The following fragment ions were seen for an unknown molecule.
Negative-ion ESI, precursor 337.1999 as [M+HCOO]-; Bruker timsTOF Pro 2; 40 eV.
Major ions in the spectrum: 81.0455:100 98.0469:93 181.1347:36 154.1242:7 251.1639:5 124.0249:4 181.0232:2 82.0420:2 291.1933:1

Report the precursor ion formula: C15H25N6O3-
Assign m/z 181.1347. C10H17N2O-
So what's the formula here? C14H24N6O
Contained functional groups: urea
Output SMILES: CC1CCCC(C)C1NC(=O)NCc1nnnn1C1CC1
